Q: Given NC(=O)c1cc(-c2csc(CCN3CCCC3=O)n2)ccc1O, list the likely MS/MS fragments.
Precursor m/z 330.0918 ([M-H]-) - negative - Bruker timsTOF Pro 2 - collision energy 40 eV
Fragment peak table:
118.030; 7 C7H4NO- / 148.000; 25 /
149.007; 100 / 161.036; 9 /
172.995; 9 C9H3NOS- / 174.002; 99 C9H4NOS- /
189.026; 22 C10H7NOS- / 192.012; 12 /
214.021; 13 C11H6N2OS- / 227.029; 4 C12H7N2OS- /
232.031; 35 C11H8N2O2S- / 287.087; 41 C15H15N2O2S- /
312.082; 32 C16H14N3O2S- / 330.093; 18 C16H16N3O3S-
Ion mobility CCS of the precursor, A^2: 180.7
